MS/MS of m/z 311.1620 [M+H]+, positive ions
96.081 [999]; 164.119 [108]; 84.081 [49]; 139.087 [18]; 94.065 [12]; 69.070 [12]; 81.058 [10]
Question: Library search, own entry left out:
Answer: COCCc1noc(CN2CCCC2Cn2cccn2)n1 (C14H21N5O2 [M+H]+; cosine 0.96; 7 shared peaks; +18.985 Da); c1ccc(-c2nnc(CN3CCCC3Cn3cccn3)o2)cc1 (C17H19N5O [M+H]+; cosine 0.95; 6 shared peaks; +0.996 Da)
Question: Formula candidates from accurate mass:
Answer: C14H27ClO5 (+0.1 ppm), C13H27O6P (+0.6 ppm), C16H18N6O (+1.7 ppm), C13H19FN6O2 (-2.0 ppm), C21H20F2 (+4.6 ppm); 32 CHNOPSFCl formulas within 10 ppm
Question: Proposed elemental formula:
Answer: C16H18N6O
Question: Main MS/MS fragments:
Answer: 164.119 C9H14N3+, 96.081 C6H10N+, 84.081 C5H10N+
Question: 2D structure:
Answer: c1ccc(-c2noc(CN3CCCC3Cn3cccn3)n2)nc1
Question: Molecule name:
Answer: 2-[5-({2-[(1H-pyrazol-1-yl)methyl]pyrrolidin-1-yl}methyl)-1,2,4-oxadiazol-3-yl]pyridine
Question: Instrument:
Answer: Bruker timsTOF Pro 2
Question: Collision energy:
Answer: 40 eV
Question: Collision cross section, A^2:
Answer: 166.6
